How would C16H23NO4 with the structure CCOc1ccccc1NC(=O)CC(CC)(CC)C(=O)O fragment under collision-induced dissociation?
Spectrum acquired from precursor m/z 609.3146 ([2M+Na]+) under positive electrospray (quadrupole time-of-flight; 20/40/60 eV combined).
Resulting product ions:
# S (>30%)
316.152 [C16H23NNaO4+]
# M (5-30%)
179.068 [C8H12NaO3+]	160.074 [C8H11NNaO+]
# W (<5%)
276.159 [C16H22NO3+]	179.087	138.091 [C8H12NO+]
Collision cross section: 242.8
